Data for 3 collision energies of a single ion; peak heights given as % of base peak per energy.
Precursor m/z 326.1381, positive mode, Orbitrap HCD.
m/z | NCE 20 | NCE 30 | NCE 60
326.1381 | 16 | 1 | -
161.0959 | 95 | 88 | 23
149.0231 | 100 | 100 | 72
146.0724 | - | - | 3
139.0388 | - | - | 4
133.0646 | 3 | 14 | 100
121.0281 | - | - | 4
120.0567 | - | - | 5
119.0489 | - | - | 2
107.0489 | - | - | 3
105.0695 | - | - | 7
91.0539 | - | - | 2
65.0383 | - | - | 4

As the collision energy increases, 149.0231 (C8H5O3+) gives way to 133.0646 (C9H9O+) as the dominant ion.
adduct	[M+H]+
fragments	161.0959 C11H13O+; 149.0231 C8H5O3+; 133.0646 C9H9O+
formula	C19H19NO4
smiles	CC(Cc1ccc2c(c1)CCO2)NC(=O)c1ccc2c(c1)OCO2
